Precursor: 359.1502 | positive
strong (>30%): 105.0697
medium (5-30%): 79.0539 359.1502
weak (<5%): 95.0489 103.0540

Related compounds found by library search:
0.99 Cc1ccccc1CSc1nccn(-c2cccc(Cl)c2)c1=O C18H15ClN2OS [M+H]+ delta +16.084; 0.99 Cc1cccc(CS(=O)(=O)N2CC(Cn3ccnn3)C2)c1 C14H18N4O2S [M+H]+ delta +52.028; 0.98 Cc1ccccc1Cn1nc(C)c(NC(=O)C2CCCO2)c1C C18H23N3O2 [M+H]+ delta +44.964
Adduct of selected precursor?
[M+H]+
Elemental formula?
C21H18N4O2
What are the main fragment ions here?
105.0697 C8H9+, 103.0540 C8H7+, 79.0539 C6H7+
Loss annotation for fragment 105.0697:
C13H10N4O2
Give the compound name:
N-[1-(2-methylbenzyl)-1H-pyrazol-3-yl]-5-phenyl-3-isoxazolecarboxamide
Structure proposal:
Cc1ccccc1Cn1ccc(NC(=O)c2cc(-c3ccccc3)on2)n1
Instrument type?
Orbitrap ID-X
CE:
stepped or merged NCE 20/30/60
